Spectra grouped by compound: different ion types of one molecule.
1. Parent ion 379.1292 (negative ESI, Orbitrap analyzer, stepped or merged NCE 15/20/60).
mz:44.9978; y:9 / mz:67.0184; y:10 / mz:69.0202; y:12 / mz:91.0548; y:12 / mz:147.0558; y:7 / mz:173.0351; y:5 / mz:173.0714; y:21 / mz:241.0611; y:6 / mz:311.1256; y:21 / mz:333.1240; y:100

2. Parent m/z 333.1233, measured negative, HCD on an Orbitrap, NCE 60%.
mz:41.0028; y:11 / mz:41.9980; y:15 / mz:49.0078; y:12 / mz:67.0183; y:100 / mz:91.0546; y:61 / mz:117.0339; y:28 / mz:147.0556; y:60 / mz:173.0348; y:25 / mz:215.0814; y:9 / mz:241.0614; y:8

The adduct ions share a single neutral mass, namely 334.1310 from 379.1292 as [M+HCOO]-; 334.1306 from 333.1233 as [M-H]-.
What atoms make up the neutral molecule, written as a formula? C20H18N2O3
Peak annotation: from the [M-H]- precursor, 173.0348 C9H5N2O2-, 147.0556 C8H7N2O-, 117.0339 C8H5O-, 91.0546 C7H7-, 67.0183 C4H3O-
SMILES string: Cc1ccc(NC(=O)c2ccco2)cc1NC(=O)Cc1ccccc1
